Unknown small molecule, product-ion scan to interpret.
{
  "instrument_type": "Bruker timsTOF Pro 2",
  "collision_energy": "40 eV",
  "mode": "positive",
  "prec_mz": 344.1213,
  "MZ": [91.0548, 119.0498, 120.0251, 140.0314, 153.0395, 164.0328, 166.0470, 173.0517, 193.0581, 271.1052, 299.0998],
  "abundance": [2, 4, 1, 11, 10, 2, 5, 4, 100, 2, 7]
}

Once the [M+H]+ adduct is accounted for, M = 344.1213 - 1.0073 = 343.1140 Da.
The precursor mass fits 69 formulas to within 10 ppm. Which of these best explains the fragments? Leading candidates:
C13H21N5O2S2 +1.0 ppm, 100%
C18H15F2N3O2 +2.3 ppm, 99%
C8H13F4N9O2 +3.5 ppm, 99%
C12H17N5O7 +3.6 ppm, 99%
Both C18H15F2N3O2 and C13H21N5O2S2 annotate the same product ions, yet the formula is C18H15F2N3O2 (+2.3 ppm, RDBE 12).
Sub-formulas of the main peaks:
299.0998 C17H13F2N2O+, loss of formamide (or NH3 + CO) (CH3NO)
193.0581 C10H7F2N2+, loss of C8H9NO2
Bond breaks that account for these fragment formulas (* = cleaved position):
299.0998 *Cc1cccc(OCc2ccn(-c3c(F)cccc3F)n2)c1
193.0581 *Cc1ccn(-c2c(F)cccc2F)n1
Annotation: NC(=O)Cc1cccc(OCc2ccn(-c3c(F)cccc3F)n2)c1, C18H15F2N3O2
